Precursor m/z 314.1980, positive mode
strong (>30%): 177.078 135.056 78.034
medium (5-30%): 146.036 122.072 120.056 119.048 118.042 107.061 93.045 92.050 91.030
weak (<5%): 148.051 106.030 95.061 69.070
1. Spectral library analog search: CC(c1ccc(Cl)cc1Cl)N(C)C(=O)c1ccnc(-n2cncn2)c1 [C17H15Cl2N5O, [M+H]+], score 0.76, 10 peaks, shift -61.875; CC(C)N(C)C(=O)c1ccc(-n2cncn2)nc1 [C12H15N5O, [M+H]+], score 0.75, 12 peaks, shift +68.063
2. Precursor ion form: [M+H]+
3. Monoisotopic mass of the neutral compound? 313.1903
4. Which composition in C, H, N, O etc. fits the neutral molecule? C17H23N5O
5. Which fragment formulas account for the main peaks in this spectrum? 135.056 C7H7N2O+, 92.050 C6H6N+, 78.034 C5H4N+
6. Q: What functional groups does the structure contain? amide; pyridine; long alkyl chain
7. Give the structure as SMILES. CN(C(=O)c1ccnc(-n2cncn2)c1)C1CCCCCCC1
8. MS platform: Bruker timsTOF Pro 2
9. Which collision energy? 60 eV
10. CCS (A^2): 187.0
